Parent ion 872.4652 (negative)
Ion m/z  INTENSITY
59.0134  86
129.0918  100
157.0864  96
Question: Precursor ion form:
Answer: [M+HCOO]-
Question: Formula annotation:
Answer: C42H69NO15
Question: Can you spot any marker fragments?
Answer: 59.0134 = acetate or sugar cross-ring ion
Question: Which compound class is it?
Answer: Organooxygen compounds / Carbohydrates and carbohydrate conjugates
Question: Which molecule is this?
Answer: josamycin
Question: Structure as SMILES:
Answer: COC1C(OC(C)=O)CC(=O)OC(C)CC=CC=CC(O)C(C)CC(CC=O)C1OC1OC(C)C(OC2CC(C)(O)C(OC(=O)CC(C)C)C(C)O2)C(N(C)C)C1O
Question: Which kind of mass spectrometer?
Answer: Orbitrap ID-X
Question: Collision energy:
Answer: NCE 20
